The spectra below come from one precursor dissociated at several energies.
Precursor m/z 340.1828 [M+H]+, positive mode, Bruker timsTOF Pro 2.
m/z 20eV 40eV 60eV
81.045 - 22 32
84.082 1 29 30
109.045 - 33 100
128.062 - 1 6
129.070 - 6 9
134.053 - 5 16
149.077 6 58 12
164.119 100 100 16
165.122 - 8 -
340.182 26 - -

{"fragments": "149.077 C10H10F+; 134.053 C9H7F+; 109.045 C7H6F+; 84.082 C5H10N+", "formula": "C20H22FN3O", "smiles": "O=C(C1CC(c2ccc(F)cc2)C1)N1CCCCC1c1ncccn1"}
